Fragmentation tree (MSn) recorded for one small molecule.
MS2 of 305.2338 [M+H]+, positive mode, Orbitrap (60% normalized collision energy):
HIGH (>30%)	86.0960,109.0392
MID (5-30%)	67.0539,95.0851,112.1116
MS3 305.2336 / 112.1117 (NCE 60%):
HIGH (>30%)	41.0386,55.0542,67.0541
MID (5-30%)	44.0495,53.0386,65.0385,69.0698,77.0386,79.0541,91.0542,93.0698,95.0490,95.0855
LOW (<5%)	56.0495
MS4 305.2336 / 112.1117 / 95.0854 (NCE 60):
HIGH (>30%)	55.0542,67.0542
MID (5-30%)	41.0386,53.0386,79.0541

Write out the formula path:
C17H29N4O+, minus C10H15N3O gives C7H14N+, minus H3N gives C7H11+
Formula: C17H28N4O
Smiles: Cc1[nH]ncc1C(=O)NCC1(N2CCCCC2)CCCCC1
